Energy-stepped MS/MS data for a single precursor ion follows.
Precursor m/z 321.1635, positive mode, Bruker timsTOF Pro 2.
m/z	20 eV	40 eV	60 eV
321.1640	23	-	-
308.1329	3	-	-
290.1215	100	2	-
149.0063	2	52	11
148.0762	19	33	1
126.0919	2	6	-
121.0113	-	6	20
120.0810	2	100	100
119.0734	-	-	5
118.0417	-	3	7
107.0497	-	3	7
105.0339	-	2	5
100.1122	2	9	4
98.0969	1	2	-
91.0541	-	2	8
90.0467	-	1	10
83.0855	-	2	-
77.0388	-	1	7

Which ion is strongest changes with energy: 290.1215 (C16H20NO2S+) at the low end, 120.0810 (C8H10N+) at the high end.
adduct: [M+H]+
fragments: 290.1215 C16H20NO2S+; 149.0063 C8H5OS+; 148.0762 C9H10NO+; 121.0113 C7H5S+; 120.0810 C8H10N+; 90.0467 C7H6+
formula: C17H24N2O2S
smiles: CNC(=O)c1ccc(CSCC(=O)N2CCC(C)CC2)cc1
name: N-methyl-4-({[2-(4-methylpiperidin-1-yl)-2-oxoethyl]sulfanyl}methyl)benzamide
